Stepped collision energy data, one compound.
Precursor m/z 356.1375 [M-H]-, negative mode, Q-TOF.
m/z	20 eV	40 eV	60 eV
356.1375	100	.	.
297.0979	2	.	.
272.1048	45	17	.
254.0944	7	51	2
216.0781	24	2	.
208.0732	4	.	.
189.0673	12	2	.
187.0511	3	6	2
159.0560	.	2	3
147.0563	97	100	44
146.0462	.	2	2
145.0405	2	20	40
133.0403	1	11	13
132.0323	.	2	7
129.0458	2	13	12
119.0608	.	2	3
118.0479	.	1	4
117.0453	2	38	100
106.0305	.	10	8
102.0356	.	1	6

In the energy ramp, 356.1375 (C17H18N5O4-) starts as the base peak and 117.0453 (C7H5N2-) ends as it.
Question: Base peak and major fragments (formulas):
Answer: 272.1048 C14H14N3O3-, 254.0944 C14H12N3O2-, 216.0781 C11H10N3O2-, 189.0673 C10H9N2O2-, 147.0563 C8H7N2O-, 145.0405 C8H5N2O-, 133.0403 C7H5N2O-, 129.0458 C8H5N2-
Question: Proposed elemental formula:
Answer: C17H19N5O4
Question: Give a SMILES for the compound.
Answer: Cc1noc(C2CC(O)CN2CC(=O)N2CC(=O)Nc3ccccc32)n1
